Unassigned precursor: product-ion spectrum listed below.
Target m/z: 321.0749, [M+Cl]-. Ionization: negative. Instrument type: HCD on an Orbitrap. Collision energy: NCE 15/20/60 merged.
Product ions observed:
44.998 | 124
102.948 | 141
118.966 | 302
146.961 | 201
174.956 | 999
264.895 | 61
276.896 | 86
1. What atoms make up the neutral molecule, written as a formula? C13H18O7
2. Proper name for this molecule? Gastrodin
3. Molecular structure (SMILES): OCc1ccc(OC2OC(CO)C(O)C(O)C2O)cc1
4. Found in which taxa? Gastrodia elata, Gymnadenia conopsea, Anoectochilus formosanus, Anoectochilus koshunensis
